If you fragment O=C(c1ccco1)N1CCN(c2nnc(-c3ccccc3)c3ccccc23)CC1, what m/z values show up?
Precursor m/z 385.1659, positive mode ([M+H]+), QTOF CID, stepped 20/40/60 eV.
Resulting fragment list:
- picco 77.0394 int. 4
- picco 95.0133 int. 36
- picco 138.0555 int. 6
- picco 164.0711 int. 12
- picco 205.0765 int. 11
- picco 221.1074 int. 4
- picco 246.1031 int. 4
- picco 248.1188 int. 21
- picco 289.1090 int. 2
- picco 317.1409 int. 3
- picco 367.1563 int. 4
- picco 385.1675 int. 100
CCS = 190.6
